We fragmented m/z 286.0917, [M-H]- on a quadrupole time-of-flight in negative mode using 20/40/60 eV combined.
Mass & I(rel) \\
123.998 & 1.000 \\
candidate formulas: C7H19FN5O2PS (+3.0 ppm), C16H17NO2S (+3.4 ppm), C10H19F2NO4S (-4.6 ppm), C8H13F4N5O2 (-5.4 ppm), C11H15F2N5S (-9.2 ppm); 30 CHNOPSFCl formulas within 10 ppm
formula: C16H17NO2S
fragments: 123.998 C6H4OS-
smiles: c1cc(CSc2ccc(O)cc2)cc(C(=O)N(C)C)c1
